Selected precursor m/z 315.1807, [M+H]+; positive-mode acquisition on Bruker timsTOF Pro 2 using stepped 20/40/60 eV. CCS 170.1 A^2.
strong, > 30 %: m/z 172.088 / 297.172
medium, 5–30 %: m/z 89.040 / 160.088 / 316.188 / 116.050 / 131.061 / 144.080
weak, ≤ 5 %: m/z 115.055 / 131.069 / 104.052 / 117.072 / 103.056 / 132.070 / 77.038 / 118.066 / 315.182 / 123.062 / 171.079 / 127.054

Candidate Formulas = C14H28F2O3S (+2.2 ppm), C17H22N4O2 (-2.7 ppm), C15H27N2O3P (-8.0 ppm); 29 CHNOPSFCl formulas within 10 ppm
Formula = C17H22N4O2
Fragments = 297.172 C17H21N4O+, 172.088 C10H10N3+, 89.040 C7H5+
Smiles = Cc1nc(-c2cccc(CNC(=O)C3CCC(O)CC3)c2)n[nH]1
